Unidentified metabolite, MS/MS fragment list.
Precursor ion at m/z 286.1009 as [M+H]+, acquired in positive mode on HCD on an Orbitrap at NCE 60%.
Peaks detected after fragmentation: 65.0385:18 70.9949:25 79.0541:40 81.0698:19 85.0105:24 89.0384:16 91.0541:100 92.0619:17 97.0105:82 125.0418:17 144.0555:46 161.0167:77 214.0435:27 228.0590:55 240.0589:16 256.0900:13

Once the [M+H]+ adduct is accounted for, M = 286.1009 - 1.0073 = 285.0936 Da.
Tolerance 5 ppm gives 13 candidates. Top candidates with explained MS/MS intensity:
C15H15N3OS +0.1 ppm, 100%
C12H16FN3O2S -3.9 ppm, 81%
C10H15F4N3S +4.7 ppm, 74%
Fragment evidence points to C15H15N3OS; deviation +0.1 ppm, 10 rings plus double bonds.
Key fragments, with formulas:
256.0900 C14H14N3S+, loss of formaldehyde (CH2O)
240.0589 C13H10N3S+, loss of C2H6O
228.0590 C12H10N3S+, loss of C3H6O
214.0435 C11H8N3S+, loss of C4H8O
65.0385 C5H5+, loss of C10H11N3OS
Here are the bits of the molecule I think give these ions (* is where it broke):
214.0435 *C(*)c1csc(-c2n[nH]c3ccccc23)n1
Final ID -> c1ccc2c(-c3nc(C4CCOCC4)cs3)n[nH]c2c1 | C15H15N3OS
